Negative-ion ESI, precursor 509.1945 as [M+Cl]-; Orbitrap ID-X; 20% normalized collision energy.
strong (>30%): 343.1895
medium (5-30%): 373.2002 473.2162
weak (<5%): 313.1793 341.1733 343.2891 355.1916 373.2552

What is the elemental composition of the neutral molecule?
C26H34O8
Structure, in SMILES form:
CC1CC2C(C(O)CC3(C)C2CCC3(O)C(=O)COC(=O)CCC(=O)O)C2(C)C=CC(=O)C=C12
Name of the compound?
Methylprednisolone hemisuccinate
